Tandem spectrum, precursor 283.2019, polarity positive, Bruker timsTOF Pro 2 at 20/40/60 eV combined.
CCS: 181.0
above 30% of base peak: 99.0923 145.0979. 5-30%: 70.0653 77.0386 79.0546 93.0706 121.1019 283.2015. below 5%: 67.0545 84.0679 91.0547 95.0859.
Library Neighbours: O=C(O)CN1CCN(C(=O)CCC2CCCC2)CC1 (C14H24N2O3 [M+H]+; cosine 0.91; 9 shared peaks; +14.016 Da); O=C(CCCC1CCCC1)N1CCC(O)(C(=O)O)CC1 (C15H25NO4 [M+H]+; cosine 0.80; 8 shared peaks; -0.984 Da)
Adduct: [M+H]+
Formula: C15H26N2O3
Smiles: O=C(O)CN1CCN(C(=O)CCC2CCCCC2)CC1
Name: 2-[4-(3-cyclohexylpropanoyl)piperazin-1-yl]acetic acid
